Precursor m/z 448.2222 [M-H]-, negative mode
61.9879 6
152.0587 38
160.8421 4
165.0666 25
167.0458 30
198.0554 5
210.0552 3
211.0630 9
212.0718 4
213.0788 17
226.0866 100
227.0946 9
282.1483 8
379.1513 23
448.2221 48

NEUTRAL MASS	449.2315
CANDIDATE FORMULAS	C16H37FN3O8P (-1.7 ppm), C21H34ClF6N (+2.4 ppm), C26H31N3O4 (-4.4 ppm), C17H33FN7O4P (-4.7 ppm); 59 CHNOPSFCl formulas within 5 ppm
FORMULA	C26H31N3O4
FRAGMENTS	379.1513 C21H21N3O4-; 282.1483 C18H20NO2-; 227.0946 C14H13NO2-; 226.0866 C14H12NO2-; 213.0788 C13H11NO2-; 211.0630 C13H9NO2-; 165.0666 C8H9N2O2-; 152.0587 C7H8N2O2-
INSTRUMENT	Orbitrap ID-X
COLLISION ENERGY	merged NCE 20/30/60
